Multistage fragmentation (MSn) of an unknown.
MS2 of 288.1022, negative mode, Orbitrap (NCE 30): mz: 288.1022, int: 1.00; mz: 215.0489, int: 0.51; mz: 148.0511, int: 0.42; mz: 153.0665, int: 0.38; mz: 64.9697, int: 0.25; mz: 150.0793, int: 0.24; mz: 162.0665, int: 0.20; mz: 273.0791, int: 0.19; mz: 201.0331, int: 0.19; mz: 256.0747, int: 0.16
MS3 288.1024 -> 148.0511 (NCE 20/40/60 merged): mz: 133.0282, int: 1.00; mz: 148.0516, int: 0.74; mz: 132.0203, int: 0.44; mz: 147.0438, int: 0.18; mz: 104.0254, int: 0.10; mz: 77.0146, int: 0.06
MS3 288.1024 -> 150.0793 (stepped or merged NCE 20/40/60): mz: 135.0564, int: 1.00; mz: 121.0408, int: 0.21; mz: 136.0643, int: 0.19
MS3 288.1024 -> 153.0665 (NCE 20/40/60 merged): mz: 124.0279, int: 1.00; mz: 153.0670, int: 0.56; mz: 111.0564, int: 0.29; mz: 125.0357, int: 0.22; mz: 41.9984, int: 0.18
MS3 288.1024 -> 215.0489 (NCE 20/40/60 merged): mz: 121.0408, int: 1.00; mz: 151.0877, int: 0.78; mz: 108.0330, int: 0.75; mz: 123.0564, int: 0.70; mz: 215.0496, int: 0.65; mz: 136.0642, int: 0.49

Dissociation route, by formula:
C11H18N3O4S- -(C3H8NO3S)-> C8H10N2O-
C11H18N3O4S- -(C3H7NO)-> C8H11N2O3S-
ADDUCT	[M-H]-
FORMULA	C11H19N3O4S
SMILES	CCNS(=O)(=O)c1cc(OC)ncc1NCCOC
